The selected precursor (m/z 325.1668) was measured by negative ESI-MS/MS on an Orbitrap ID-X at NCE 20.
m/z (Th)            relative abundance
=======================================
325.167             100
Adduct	[M-H]-
Candidate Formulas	C18H22N4O2 (-0.6 ppm), C10H26N6O4S (+1.4 ppm), C15H31FO2S2 (-2.7 ppm), C12H28Cl2N6 (-3.6 ppm); 17 CHNOPSFCl formulas within 5 ppm
Formula	C18H22N4O2
Rdbe	10
